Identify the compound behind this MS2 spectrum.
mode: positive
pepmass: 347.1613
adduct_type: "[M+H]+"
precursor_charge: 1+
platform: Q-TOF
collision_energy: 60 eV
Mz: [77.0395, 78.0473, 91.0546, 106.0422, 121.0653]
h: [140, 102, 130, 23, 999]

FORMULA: C18H22N2O5
SMILES: COc1ccc(CN2CC(C(=O)OCC3CCNC3=O)CC2=O)cc1
